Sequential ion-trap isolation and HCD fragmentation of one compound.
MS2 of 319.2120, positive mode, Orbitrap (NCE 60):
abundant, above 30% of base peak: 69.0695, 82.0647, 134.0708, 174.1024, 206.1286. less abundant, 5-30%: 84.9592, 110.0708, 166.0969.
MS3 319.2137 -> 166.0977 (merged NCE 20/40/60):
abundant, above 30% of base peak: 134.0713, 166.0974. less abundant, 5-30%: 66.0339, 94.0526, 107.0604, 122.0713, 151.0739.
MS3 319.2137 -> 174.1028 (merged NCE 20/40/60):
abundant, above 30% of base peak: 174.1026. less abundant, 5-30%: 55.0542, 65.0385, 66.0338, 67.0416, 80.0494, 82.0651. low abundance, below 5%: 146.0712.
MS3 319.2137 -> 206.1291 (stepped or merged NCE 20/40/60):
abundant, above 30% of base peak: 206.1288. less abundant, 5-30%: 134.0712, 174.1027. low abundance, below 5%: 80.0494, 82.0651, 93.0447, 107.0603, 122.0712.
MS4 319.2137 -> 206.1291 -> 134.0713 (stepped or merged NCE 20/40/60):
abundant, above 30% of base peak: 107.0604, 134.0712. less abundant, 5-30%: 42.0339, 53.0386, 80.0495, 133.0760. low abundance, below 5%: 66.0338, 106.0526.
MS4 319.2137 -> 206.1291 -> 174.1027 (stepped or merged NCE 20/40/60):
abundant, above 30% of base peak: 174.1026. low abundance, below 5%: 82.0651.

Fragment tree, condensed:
C17H27N4O2+ -(C9H15NO)-> C8H12N3O+
C17H27N4O2+ -(C7H15NO2)-> C10H12N3+
C17H27N4O2+ -(C6H11NO)-> C11H16N3O+ -(C4H8O)-> C7H8N3+
C17H27N4O2+ -(C6H11NO)-> C11H16N3O+ -(CH4O)-> C10H12N3+
1. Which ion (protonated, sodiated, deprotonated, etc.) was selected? [M+H]+
2. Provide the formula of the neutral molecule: C17H26N4O2
3. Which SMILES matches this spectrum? COC1CC(CNC(=O)C2CCCC2)N(c2cc(C)ncn2)C1
